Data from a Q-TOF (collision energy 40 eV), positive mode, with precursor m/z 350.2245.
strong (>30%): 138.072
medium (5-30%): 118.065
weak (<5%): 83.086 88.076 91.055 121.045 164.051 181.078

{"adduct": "[M+H]+", "formula": "C19H28FN3O2", "smiles": "c1(F)ccc(C(CNC(=O)NC2CCCCC2)N2CCOCC2)cc1", "name": "3-cyclohexyl-1-[2-(4-fluorophenyl)-2-(morpholin-4-yl)ethyl]urea"}
